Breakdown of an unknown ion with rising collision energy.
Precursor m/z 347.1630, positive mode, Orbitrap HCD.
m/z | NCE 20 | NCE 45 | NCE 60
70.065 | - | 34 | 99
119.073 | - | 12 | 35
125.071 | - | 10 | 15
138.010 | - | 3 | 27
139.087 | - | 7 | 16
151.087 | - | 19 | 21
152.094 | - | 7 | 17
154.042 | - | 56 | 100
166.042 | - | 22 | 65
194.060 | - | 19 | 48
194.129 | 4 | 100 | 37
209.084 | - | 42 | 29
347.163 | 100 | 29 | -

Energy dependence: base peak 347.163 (C18H24ClN4O+) at low CE -> 154.042 (C8H9ClN+) at high CE.
Which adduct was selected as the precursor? [M+H]+. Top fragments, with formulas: 209.084 C11H14ClN2+; 194.129 C10H16N3O+; 166.042 C9H9ClN+; 154.042 C8H9ClN+; 151.087 C8H11N2O+; 139.087 C7H11N2O+; 138.010 C7H5ClN+; 125.071 C6H9N2O+. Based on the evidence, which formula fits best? C18H23ClN4O. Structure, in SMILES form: c1(CN2CCN(c3ccccc3Cl)CC2)cc(=O)nc(C(C)C)[nH]1.
